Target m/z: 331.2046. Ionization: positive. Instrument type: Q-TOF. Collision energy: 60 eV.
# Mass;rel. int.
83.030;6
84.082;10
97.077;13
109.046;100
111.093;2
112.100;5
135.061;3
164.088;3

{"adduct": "[M+H]+", "formula": "C17H23FN6", "smiles": "C1CN(Cc2cccc(F)c2)CCN1C(C)c1nnnn1C1CC1", "name": "1-[1-(1-cyclopropyl-1H-1,2,3,4-tetrazol-5-yl)ethyl]-4-[(3-fluorophenyl)methyl]piperazine"}
